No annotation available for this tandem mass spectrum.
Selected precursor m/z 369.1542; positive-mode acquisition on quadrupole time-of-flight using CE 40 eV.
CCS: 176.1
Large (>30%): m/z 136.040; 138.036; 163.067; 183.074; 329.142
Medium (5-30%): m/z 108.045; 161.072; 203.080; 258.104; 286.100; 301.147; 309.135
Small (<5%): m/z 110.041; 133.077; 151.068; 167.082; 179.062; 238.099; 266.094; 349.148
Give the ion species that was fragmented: [M+H]+
Monoisotopic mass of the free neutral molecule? 368.1460
Which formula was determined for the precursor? C17H20F3N4O2+
Which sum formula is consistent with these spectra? C17H19F3N4O2
Functional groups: amide, pyridine, imidazole, trifluoromethyl
Can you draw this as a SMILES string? Cc1cc(C(=O)N(C)CC2CCc3nc(C(F)(F)F)cn3C2)cc(O)n1
